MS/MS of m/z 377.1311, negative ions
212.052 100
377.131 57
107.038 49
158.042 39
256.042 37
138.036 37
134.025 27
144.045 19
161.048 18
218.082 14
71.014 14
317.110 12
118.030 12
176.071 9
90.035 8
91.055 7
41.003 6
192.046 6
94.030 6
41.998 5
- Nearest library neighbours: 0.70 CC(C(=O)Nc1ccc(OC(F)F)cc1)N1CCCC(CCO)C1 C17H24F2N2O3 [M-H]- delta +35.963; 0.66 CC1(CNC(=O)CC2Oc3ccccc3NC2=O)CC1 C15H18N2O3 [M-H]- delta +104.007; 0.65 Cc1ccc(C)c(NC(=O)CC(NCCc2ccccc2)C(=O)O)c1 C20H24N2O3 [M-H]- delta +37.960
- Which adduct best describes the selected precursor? [M-H]-
- Formulas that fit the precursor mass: C15H27N2O5PS (+1.4 ppm), C19H20F2N2O4 (-1.9 ppm), C18H18N8S (+2.3 ppm), C14H23FN4O5S (+2.8 ppm); 61 CHNOPSFCl formulas within 5 ppm
- What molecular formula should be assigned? C19H20F2N2O4
- Annotate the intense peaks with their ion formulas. 212.052 C10H8F2NO2-, 158.042 C7H6F2NO-, 138.036 C7H5FNO-, 134.025 C7H4NO2-, 107.038 C6H5NO-
- What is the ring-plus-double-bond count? 10
- SMILES: O=C(CC(NCCc1ccccc1)C(=O)O)Nc1ccc(OC(F)F)cc1
- MS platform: Orbitrap ID-X, MSn scans merged into one pseudo-MS2
- CE: stepped or merged NCE 20/30/40/60
